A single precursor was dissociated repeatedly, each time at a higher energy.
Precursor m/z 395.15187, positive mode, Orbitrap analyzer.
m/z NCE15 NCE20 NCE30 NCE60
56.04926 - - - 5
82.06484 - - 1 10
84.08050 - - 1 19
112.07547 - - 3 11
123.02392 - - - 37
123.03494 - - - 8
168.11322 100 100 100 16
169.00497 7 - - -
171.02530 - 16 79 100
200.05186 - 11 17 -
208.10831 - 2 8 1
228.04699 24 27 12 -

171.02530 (C8H5F2O2+) becomes the base peak at high energy, while 168.11322 (C8H14N3O+) holds that role at low energy.
What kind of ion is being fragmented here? [M+H]+. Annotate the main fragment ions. 228.04699 C10H8F2NO3+; 200.05186 C9H8F2NO2+; 171.02530 C8H5F2O2+; 168.11322 C8H14N3O+; 123.02392 C7H4FO+; 112.07547 C6H10NO+; 84.08050 C5H10N+; 82.06484 C5H8N+. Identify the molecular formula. C18H20F2N4O4. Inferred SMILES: Cc1noc(C2CCN(C(=O)CNC(=O)c3ccccc3OC(F)F)CC2)n1. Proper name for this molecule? 2-(difluoromethoxy)-N-{2-[4-(3-methyl-1,2,4-oxadiazol-5-yl)piperidin-1-yl]-2-oxoethyl}benzamide.
